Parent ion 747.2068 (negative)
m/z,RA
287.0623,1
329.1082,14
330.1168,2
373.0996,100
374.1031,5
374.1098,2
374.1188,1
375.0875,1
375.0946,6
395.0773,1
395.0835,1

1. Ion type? [2M-H]-
2. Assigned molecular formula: C16H23ClN2O4S
3. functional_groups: carboxylic acid; tertiary amine; sulfonamide; benzene ring; piperidine; aryl chloride
4. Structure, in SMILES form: O=S(=O)(CCC)NC1CCN(Cc2cc(C(=O)O)ccc2Cl)CC1
5. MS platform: Bruker timsTOF Pro 2
6. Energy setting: 40 eV
7. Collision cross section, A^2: 274.4
